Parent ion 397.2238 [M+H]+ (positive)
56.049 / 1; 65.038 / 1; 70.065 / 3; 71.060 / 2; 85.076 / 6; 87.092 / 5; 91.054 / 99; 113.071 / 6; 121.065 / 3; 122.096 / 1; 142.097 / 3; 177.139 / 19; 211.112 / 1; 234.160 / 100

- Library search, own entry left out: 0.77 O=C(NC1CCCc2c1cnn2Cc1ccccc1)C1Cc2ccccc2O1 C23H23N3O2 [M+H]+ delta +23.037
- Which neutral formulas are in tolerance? C22H28N4O3 (+1.0 ppm), C19H29FN4O4 (-1.9 ppm), C12H26F2N10O3 (+2.0 ppm); 34 CHNOPSFCl formulas within 5 ppm
- Formula: C22H28N4O3
- PRECURSOR_FORMULA: C22H29N4O3+
- Key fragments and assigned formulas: 234.160 C13H20N3O+; 177.139 C11H17N2+; 121.065 C8H9O+; 113.071 C5H9N2O+; 91.054 C7H7+; 87.092 C4H11N2+; 85.076 C4H9N2+; 70.065 C4H8N+
- Annotated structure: COc1cccc(CNC(=O)N2CCN(C(=O)N(C)Cc3ccccc3)CC2)c1
- Instrument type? Orbitrap ID-X
- Energy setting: stepped or merged NCE 15/20/60
